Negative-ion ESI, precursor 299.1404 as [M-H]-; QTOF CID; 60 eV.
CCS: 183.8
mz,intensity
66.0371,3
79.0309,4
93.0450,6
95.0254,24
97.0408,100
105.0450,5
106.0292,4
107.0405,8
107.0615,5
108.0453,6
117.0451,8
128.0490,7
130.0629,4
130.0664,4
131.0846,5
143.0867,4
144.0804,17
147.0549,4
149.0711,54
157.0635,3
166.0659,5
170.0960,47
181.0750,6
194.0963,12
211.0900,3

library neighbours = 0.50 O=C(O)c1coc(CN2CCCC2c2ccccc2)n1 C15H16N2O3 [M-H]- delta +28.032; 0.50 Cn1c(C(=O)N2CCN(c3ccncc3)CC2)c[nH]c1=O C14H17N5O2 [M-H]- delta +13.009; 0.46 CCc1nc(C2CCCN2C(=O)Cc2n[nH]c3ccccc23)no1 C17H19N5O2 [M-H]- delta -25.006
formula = C17H20N2O3
smiles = Cc1ccc(C)c(C2CCCN2Cc2nc(C(=O)O)co2)c1
